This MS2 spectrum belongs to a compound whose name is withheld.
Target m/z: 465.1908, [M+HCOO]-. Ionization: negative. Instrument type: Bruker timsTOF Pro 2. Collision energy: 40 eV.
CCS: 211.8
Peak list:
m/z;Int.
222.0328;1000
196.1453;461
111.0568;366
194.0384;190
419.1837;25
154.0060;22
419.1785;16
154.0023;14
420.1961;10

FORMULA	C21H29ClN4O3
SMILES	C1CCCCN1C(=O)N1CCN(C(=O)CCCNC(=O)c2ccc(Cl)cc2)CC1
